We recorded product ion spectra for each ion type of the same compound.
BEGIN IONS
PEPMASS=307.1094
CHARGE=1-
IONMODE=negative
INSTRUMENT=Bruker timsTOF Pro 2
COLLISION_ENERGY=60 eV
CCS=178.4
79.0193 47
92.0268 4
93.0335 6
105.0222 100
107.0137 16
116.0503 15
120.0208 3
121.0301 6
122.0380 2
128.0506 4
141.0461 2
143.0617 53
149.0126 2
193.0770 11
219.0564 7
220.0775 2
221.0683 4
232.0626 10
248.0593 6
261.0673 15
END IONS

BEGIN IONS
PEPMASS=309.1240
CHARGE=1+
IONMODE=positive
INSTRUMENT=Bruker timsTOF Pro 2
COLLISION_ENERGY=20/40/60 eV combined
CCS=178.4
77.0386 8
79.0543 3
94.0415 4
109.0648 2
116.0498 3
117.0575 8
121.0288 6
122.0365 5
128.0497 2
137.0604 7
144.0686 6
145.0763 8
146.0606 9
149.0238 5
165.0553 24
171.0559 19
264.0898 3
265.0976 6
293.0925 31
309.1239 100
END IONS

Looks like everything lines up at 308.1167 from 307.1094 as [M-H]-; 308.1167 from 309.1240 as [M+H]+ neutral.
Formula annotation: C18H16N2O3
Exercise: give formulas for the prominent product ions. from the [M+H]+ precursor, 293.0925 C17H13N2O3+, 171.0559 C10H7N2O+, 165.0553 C9H9O3+, 145.0763 C9H9N2+, 77.0386 C6H5+
Candidate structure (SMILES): COc1ccc(C(=O)Nc2cnc3ccccc3c2)cc1OC
Structure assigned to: 3,4-dimethoxy-N-(quinolin-3-yl)benzamide
